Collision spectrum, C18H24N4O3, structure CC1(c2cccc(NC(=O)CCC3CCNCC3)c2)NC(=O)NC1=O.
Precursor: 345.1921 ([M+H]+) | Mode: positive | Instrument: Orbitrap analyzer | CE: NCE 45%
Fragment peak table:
strong (>30%): 140.1074 [C8H14NO+] 122.0968 [C8H12N+]
medium (5-30%): 97.0650 [C6H9O+] 96.0810 [C6H10N+] 95.0857 [C7H11+] 93.0700 [C7H9+] 82.0653 [C5H8N+] 56.0496 [C3H6N+] 44.0496 [C2H6N+]
weak (<5%): 206.0936 [C10H12N3O2+] 112.1123 [C7H14N+] 105.0702 [C8H9+] 94.0653 [C6H8N+] 85.0649 [C5H9O+] 80.0495 [C5H6N+] 79.0543 [C6H7+]
